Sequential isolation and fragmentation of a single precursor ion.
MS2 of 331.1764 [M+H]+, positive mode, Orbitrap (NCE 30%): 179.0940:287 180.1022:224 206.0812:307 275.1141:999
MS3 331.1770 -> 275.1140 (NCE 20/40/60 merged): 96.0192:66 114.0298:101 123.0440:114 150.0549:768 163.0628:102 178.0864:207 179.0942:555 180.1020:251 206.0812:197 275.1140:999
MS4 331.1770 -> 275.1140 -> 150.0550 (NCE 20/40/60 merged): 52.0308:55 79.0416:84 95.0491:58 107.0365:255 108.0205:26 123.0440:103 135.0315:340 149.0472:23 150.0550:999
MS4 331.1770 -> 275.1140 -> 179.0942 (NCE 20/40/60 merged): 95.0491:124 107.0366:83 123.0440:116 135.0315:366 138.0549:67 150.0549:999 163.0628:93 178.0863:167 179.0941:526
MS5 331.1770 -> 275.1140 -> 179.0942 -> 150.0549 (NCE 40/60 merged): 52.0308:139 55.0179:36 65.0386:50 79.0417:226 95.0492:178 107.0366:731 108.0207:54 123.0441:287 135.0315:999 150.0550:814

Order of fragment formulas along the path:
C17H23N4O3+ -(C4H8)-> C13H15N4O3+ -(C5H7N3O)-> C8H8NO2+
C17H23N4O3+ -(C4H8)-> C13H15N4O3+ -(C3H2N3O)-> C10H13NO2+ -(C2H5)-> C8H8NO2+
Formula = C17H22N4O3
Smiles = c1cc(OC)cc2c1OC(C)CN2C(=O)c1ncn(C(C)(C)C)n1
